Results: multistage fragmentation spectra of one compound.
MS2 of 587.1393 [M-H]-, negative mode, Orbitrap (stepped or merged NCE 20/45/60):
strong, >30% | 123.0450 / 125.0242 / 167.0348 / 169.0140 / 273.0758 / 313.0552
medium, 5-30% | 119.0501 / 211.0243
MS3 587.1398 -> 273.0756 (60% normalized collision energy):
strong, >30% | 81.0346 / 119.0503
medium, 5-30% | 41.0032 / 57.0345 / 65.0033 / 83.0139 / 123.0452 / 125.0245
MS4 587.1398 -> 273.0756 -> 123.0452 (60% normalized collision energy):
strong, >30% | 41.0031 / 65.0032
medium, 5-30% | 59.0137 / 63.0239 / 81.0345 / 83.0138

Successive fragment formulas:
C28H27O14- -(C13H14O9)-> C15H13O5- -(C8H6O3)-> C7H7O2-
formula	C28H28O14
class	Phenylpropanoids and polyketides > Flavonoids > Flavonoid glycosides
smiles	O=C(OCC1OC(Oc2cc(O)c(C(=O)CCc3ccc(O)cc3)c(O)c2)C(O)C(O)C1O)c1cc(O)c(O)c(O)c1
